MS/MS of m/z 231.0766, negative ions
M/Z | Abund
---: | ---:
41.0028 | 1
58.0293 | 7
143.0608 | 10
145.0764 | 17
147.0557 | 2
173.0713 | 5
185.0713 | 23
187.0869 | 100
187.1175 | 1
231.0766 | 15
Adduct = [M-H]-
Neutral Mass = 232.0848
Formula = C12H12N2O3
Fragments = 187.0869 C11H11N2O-; 185.0713 C11H9N2O-; 145.0764 C9H9N2-
Neutral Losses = CO2 (carbon dioxide) to 187.0869, CH2O2 (formic acid (or H2O + CO)) to 185.0713
Smiles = CC(=O)Nc1cccc2c1ccn2CC(=O)O
Instrument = Orbitrap ID-X
Collision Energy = NCE 20
